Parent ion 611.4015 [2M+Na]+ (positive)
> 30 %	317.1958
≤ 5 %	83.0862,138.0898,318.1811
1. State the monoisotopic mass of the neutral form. 294.2056
2. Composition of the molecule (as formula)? C15H26N4O2
3. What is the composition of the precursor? C30H52N8NaO4+
4. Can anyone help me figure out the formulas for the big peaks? 317.1958 C15H26N4NaO2+
5. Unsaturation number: 5
6. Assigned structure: OC(C)(C)C1CN(C(=O)Nc2cc(C)n(C(C)CC)n2)C1
7. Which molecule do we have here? N-[1-(butan-2-yl)-5-methyl-1H-pyrazol-3-yl]-3-(2-hydroxypropan-2-yl)azetidine-1-carboxamide
8. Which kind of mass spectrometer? Bruker timsTOF Pro 2
9. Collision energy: 40 eV
10. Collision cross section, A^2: 256.1
